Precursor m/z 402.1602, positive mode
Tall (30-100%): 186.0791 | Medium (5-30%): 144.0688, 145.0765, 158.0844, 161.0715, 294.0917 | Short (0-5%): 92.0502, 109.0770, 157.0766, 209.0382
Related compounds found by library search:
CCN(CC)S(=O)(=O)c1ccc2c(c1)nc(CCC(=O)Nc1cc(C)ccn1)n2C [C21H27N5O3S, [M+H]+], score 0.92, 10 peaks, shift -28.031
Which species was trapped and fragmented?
[M+H]+
Theoretical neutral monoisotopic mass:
401.1522
Which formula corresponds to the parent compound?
C19H23N5O3S
Functional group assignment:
amide, sulfonamide, benzene ring, pyridine, imidazole
Assigned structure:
Cc1cccnc1NC(=O)CCc1nc2cc(S(=O)(=O)N(C)C)ccc2n1C
What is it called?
3-[5-(dimethylsulfamoyl)-1-methyl-1H-1,3-benzodiazol-2-yl]-N-(3-methylpyridin-2-yl)propanamide
MS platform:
Bruker timsTOF Pro 2
Collision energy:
60 eV
Collision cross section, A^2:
197.0
